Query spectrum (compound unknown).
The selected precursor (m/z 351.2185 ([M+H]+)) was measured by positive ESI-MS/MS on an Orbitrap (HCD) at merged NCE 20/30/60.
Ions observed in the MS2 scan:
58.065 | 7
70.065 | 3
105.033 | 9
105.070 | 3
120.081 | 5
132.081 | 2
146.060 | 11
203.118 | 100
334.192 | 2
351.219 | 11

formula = C21H26N4O
smiles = NC1CC1c1ccc(NC(=O)c2ccc(N3CCN(C)CC3)cc2)cc1
